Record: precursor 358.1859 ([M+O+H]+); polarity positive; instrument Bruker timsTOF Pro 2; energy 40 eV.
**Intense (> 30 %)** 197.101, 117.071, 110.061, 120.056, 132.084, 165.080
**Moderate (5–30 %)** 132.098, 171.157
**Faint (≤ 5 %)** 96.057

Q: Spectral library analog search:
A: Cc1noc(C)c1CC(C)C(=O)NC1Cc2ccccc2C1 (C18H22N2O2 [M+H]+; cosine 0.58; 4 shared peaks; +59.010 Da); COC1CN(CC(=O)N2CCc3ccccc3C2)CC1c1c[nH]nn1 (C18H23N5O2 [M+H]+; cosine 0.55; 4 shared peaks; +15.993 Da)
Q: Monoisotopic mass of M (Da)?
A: 341.1852
Q: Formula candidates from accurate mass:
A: C15H29F2NO3S (+0.3 ppm), C18H28FNO2S (+3.6 ppm), C18H23N5O2 (-4.3 ppm), C15H32FNO2S2 (-6.3 ppm), C16H28N3O3P (-9.1 ppm); 29 CHNOPSFCl formulas within 10 ppm
Q: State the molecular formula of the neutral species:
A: C18H23N5O2
Q: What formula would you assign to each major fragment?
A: 197.101 C8H13N4O2+, 120.056 C6H6N3+
Q: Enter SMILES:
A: COC1CC(c2ncn[nH]2)N(CC(=O)N2CCc3ccccc3C2)C1
